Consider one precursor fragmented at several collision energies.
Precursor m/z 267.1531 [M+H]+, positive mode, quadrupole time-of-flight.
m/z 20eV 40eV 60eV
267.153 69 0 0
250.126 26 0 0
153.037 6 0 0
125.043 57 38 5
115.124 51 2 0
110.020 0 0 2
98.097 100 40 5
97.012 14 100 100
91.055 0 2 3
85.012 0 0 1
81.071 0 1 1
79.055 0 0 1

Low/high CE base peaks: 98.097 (C6H12N+) / 97.012 (C5H5S+).
Determine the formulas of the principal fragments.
250.126 C14H20NOS+, 125.043 C7H9S+, 115.124 C6H15N2+, 98.097 C6H12N+, 97.012 C5H5S+
Which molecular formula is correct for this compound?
C14H22N2OS
2D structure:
CC(Cc1cccs1)C(=O)N1CCC(N)CC1C
